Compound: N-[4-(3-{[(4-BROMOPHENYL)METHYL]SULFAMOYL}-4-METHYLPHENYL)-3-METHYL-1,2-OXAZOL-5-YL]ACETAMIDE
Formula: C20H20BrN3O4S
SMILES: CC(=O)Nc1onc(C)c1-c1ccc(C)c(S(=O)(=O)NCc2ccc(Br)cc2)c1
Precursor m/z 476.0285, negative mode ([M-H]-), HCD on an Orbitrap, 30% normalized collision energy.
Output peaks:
+++ [>30%]: 251.049 [C11H11N2O3S-] 434.017 [C18H17BrN3O3S-]
++ [5-30%]: 78.918 [Br-] 187.087 [C11H11N2O-] 210.058 [C10H12NO2S-] 253.064 [C11H13N2O3S-] 293.059 [C13H13N2O4S-] 391.011 [C17H16BrN2O2S-]
